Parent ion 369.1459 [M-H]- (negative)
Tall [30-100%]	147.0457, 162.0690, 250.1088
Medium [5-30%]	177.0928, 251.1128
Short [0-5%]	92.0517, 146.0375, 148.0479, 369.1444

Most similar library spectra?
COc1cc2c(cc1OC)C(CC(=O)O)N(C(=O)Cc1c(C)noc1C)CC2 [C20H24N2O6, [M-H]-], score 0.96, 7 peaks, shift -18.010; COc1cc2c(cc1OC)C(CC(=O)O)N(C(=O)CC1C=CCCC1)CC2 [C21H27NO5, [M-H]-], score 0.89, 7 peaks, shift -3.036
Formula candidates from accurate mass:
C20H22N2O5 (+0.8 ppm), C23H27ClS (+2.6 ppm), C14H23N6O4P (+3.6 ppm), C14H24F2N2O7 (-5.4 ppm); 90 CHNOPSFCl formulas within 10 ppm
Best-fit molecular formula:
C20H22N2O5
Major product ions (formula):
250.1088 C13H16NO4-, 162.0690 C10H10O2-, 147.0457 C9H7O2-
Assigned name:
2-{6,7-dimethoxy-2-[2-(pyridin-3-yl)acetyl]-1,2,3,4-tetrahydroisoquinolin-1-yl}acetic acid
Identify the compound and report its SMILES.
COc1cc2c(cc1OC)C(CC(=O)O)N(C(=O)Cc1cccnc1)CC2
MS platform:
Bruker timsTOF Pro 2
Collision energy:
stepped 20/40/60 eV
CCS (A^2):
190.3
